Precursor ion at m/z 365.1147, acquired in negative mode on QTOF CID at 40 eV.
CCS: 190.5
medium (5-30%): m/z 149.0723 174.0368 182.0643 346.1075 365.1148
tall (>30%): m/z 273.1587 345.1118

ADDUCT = [M-H]-
FORMULA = C15H21F3N2O3S
SMILES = O1CCC(CCNc2ccc(S(N)(=O)=O)cc2C(F)(F)F)CC1C
